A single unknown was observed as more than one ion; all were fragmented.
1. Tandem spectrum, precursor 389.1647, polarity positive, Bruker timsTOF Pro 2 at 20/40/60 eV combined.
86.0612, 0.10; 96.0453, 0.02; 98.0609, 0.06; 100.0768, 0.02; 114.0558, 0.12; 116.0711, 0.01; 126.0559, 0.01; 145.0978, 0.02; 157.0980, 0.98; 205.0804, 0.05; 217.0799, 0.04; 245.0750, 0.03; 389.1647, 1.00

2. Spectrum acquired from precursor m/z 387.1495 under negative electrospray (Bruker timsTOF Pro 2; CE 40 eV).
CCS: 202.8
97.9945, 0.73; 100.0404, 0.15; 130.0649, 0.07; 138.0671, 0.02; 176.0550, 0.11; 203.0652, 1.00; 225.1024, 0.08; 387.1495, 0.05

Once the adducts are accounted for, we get 388.1574 from 389.1647 as [M+H]+, 388.1568 from 387.1495 as [M-H]-.
1. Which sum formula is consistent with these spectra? C19H24N4O3S
2. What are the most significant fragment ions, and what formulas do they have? from the [M+H]+ precursor, 205.0804 C11H13N2S+; 157.0980 C7H13N2O2+; 114.0558 C5H8NO2+; 98.0609 C5H8NO+; 86.0612 C4H8NO+
3. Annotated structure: CNC(=O)C1CN(CC(=O)Nc2ncc(Cc3cccc(C)c3)s2)CCO1
